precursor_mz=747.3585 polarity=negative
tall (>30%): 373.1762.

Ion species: [2M-H]-
Write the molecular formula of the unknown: C20H26N2O5
Major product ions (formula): 373.1762 C20H25N2O5-
Write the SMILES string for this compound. CC(C)c1ccc(N2CCC(C(=O)N3CCOC(CC(=O)O)C3)C2=O)cc1
MS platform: Bruker timsTOF Pro 2
Which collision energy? 20 eV
CCS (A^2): 266.8
